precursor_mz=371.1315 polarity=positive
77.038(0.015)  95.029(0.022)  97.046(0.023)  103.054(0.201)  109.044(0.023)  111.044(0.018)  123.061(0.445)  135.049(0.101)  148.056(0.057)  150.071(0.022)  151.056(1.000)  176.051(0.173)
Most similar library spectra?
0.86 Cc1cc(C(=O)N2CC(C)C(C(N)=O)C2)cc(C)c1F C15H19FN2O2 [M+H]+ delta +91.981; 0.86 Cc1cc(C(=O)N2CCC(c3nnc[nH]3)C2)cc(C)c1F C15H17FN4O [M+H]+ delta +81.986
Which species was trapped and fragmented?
[M+H]+
Formula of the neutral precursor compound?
C19H16F2N4O2
Can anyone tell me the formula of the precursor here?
C19H17F2N4O2+
Which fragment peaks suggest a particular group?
109.044 = fluorobenzyl
Candidate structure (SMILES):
Cc1cc(F)ccc1-n1cc(C(=O)NC2CCOc3ccc(F)cc32)nn1
MS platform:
Bruker timsTOF Pro 2
Which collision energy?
40 eV
CCS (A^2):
274.6
